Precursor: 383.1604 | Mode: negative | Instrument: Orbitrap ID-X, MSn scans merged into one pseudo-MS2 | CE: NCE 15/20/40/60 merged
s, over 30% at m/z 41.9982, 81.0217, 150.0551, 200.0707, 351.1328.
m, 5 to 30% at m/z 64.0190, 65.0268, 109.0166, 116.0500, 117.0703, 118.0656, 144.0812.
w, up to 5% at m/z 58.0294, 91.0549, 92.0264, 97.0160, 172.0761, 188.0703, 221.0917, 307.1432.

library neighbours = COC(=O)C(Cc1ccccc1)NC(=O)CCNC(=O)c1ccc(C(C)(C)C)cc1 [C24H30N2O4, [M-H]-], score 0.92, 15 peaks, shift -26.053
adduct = [M-H]-
neutral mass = 384.1685
candidate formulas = C21H24N2O5 (-2.2 ppm), C20H27F2O3P (+2.8 ppm), C19H23F3N2O3 (+4.2 ppm), C16H27F3N2O3S (-4.6 ppm); 45 CHNOPSFCl formulas within 5 ppm
formula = C21H24N2O5
smiles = COC(=O)C(Cc1ccccc1)NC(=O)CCNC(=O)c1cccc(OC)c1
